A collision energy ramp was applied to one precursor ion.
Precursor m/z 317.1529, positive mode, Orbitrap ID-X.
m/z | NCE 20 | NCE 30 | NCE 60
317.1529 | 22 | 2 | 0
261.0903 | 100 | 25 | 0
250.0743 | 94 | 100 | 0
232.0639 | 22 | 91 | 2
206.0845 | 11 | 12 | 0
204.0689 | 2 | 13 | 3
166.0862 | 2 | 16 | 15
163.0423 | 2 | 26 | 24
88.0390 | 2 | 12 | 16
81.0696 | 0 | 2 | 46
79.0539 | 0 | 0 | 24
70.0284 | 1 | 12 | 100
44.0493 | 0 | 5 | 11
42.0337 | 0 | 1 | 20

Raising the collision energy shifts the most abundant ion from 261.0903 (C10H17N2O4S+) to 70.0284 (C3H4NO+).
Anyone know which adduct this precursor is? [M+H]+. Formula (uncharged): C14H24N2O4S. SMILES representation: CC(C)=CCNC(=O)N1CCOC2(CCS(=O)(=O)CC2)C1.
